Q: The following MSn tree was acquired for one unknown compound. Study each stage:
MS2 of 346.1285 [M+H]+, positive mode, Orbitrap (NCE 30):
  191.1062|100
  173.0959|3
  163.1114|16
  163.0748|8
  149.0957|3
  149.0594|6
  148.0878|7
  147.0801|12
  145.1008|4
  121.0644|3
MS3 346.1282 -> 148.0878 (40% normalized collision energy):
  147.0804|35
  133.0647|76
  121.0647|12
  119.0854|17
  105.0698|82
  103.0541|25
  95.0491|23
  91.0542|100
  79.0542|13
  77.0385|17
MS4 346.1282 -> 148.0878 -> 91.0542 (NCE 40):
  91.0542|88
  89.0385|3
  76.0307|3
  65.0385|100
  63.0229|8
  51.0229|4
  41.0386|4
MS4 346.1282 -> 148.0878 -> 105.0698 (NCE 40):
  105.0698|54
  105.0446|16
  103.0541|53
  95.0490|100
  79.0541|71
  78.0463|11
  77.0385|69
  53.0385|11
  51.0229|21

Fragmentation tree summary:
C18H20NO6+ -(C8H8NO5)-> C10H12O+ -(C3H5O)-> C7H7+
C18H20NO6+ -(C8H8NO5)-> C10H12O+ -(C2H3O)-> C8H9+
{"formula": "C18H19NO6", "smiles": "CCOc1cc2c(cc1CNC(=O)c1ccc(C(=O)O)o1)OC(C)C2"}
